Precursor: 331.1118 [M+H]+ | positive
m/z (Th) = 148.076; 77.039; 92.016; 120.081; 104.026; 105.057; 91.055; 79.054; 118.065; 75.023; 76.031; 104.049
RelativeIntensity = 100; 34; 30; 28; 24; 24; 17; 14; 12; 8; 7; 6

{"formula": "C17H18N2O3S", "precursor_ion": "C17H19N2O3S+", "diagnostic_ions": "91.055 = benzyl/tropylium, 77.039 = phenyl", "groups": "amide; sulfonamide; benzene ring", "smiles": "O=S(=O)(c1ccc(C(=O)N2CCc3ccccc32)cc1)N(C)C", "name": "4-(2,3-dihydro-1H-indole-1-carbonyl)-N,N-dimethylbenzene-1-sulfonamide", "instrument": "Bruker timsTOF Pro 2", "collision_energy": "60 eV", "ccs": "181.1"}
